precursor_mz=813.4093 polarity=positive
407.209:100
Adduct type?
[2M+H]+
Neutral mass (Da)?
406.2005
Elemental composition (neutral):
C23H26N4O3
Interpreted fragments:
407.209 C23H27N4O3+
Instrument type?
Bruker timsTOF Pro 2
Collision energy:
20 eV
Collision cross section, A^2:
269.2
